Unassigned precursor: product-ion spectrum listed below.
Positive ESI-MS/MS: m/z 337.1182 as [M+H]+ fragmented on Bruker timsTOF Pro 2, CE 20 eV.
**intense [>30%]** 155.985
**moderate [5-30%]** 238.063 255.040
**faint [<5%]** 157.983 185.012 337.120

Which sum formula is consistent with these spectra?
C14H17ClN6O2
Structure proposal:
O=C(NCc1nnn[nH]1)c1cnc(OC2CCCCC2)c(Cl)c1
